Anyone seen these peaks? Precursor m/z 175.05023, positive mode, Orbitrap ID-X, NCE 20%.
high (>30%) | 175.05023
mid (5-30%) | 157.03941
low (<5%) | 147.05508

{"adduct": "[M+H]+", "formula": "C9H6N2O2", "smiles": "c1cnc2c(C(=O)O)cccc2n1", "name": "quinoxaline-5-carboxylic acid"}
